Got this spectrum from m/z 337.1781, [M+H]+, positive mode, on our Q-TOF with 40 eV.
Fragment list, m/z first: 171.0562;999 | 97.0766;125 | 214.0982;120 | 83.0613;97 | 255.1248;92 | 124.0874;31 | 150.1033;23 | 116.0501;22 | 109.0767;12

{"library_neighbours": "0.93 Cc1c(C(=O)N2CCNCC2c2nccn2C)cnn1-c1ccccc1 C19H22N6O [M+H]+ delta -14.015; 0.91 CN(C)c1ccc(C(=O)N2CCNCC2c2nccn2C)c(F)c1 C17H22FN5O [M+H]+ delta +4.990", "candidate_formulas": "C10H22ClFN10 (+2.0 ppm), C16H25N4O2P (-2.0 ppm), C18H20N6O (+2.9 ppm), C17H24N2O5 (+6.8 ppm); 39 CHNOPSFCl formulas within 10 ppm", "formula": "C18H20N6O", "fragments": "255.1248 C14H15N4O+; 214.0982 C12H12N3O+; 171.0562 C10H7N2O+; 124.0874 C6H10N3+; 97.0766 C5H9N2+; 83.0613 C4H7N2+", "rdbe": "12", "smiles": "N1(C(=O)c2cnn(-c3ccccc3)c2)CCNCC1c1nccn1C"}
